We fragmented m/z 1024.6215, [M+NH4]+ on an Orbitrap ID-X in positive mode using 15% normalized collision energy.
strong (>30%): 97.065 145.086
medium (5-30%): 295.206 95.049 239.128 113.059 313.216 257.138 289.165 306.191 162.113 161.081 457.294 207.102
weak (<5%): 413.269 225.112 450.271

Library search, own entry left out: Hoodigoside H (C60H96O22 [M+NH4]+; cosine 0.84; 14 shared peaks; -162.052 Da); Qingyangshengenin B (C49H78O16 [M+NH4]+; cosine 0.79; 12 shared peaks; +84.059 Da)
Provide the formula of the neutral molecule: C54H86O17
Predicted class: Steroids and steroid derivatives / Steroidal glycosides
Biosynthetic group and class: Terpenoids / Steroids / Pregnane steroids
Which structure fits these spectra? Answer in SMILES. CC=C(C)C(=O)OC1CC2C(CC=C3CC(OC4CC(OC)C(OC5CC(OC)C(OC6CC(OC)C(OC7CC(OC)C(O)C(C)O7)C(C)O6)C(C)O5)C(C)O4)CCC32C)C2(O)CCC(C(C)=O)C12C
Source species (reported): Hoodia gordonii
